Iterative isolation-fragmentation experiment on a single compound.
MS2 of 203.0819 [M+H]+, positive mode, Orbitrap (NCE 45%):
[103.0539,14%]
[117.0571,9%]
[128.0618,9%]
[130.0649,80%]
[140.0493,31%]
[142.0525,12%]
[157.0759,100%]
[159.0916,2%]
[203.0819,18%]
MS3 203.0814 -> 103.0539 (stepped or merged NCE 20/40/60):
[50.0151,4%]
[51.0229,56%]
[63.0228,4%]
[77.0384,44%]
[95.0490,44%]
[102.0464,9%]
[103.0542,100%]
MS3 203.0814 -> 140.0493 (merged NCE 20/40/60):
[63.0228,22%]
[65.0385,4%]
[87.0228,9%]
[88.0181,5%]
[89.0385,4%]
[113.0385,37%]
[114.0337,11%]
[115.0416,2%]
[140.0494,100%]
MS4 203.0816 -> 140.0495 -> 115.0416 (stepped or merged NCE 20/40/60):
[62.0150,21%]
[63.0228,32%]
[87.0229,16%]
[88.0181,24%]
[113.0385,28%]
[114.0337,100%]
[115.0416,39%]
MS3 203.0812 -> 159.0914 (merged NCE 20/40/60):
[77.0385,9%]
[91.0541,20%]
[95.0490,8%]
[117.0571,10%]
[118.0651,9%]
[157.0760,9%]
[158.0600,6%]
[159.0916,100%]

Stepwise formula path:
C11H11N2O2+ -(CH5NO2)-> C10H6N+ -(C2H)-> C8H5N+
C11H11N2O2+ -(CO2)-> C10H11N2+
1. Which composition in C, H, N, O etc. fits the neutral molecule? C11H10N2O2
2. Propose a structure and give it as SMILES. O=C(O)Cc1cn[nH]c1-c1ccccc1
